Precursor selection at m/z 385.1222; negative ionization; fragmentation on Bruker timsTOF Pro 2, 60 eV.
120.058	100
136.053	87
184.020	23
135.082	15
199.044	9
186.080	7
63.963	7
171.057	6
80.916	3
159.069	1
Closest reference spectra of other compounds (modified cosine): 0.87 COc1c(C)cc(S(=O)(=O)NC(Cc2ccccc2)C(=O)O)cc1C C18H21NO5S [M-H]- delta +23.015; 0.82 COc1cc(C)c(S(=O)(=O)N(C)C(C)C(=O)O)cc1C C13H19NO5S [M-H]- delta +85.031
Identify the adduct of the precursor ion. [M-H]-
So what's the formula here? C20H22N2O4S
MS2 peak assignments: 199.044 C9H11O3S-, 135.082 C9H11O-, 120.058 C8H8O-
Which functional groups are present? methoxy, aniline nitrogen, sulfonamide, benzene ring, pyridine
2D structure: CCc1cc(=O)c2cc(NS(=O)(=O)c3cc(C)c(OC)c(C)c3)ccc2[nH]1
Known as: N-(2-ethyl-4-oxo-1,4-dihydroquinolin-6-yl)-4-methoxy-3,5-dimethylbenzene-1-sulfonamide
